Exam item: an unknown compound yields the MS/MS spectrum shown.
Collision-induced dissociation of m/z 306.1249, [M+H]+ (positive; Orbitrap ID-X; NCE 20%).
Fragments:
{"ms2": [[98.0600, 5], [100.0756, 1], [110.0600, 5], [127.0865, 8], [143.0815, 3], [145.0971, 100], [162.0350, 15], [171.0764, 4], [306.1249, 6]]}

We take [M+H]+, so the intact neutral weighs 306.1249 - 1.0073 = 305.1176 Da.
Q: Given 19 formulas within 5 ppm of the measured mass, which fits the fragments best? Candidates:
C15H16FN3O3 +0.2 ppm, 100%
C12H17F2N3O4 -3.6 ppm, 90%
C18H15N3O2 +3.9 ppm, 87%
The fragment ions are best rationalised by C15H16FN3O3 (delta +0.2 ppm, RDBE 9).
Diagnostic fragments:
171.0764 C7H11N2O3+, loss of C8H6FN
162.0350 C9H5FNO+, loss of C6H12N2O2
145.0971 C6H13N2O2+, loss of C9H4FNO
127.0865 C6H11N2O+, loss of C9H6FNO2
110.0600 C6H8NO+, loss of C9H9FN2O2
98.0600 C5H8NO+, loss of C10H9FN2O2
It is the C15H16FN3O3 compound drawn as NC(=O)C1(O)CCN(C(=O)c2cc3c(F)cccc3[nH]2)CC1.
